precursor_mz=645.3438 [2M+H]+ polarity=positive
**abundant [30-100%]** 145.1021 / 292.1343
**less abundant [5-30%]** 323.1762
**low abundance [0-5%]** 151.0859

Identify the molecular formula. C20H22N2O2. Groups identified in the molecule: amide, benzene ring. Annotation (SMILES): CNC(=O)c1cccc(NC(=O)C2(C)CCCc3ccccc32)c1. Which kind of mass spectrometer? Bruker timsTOF Pro 2. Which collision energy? 60 eV. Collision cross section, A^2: 250.2.
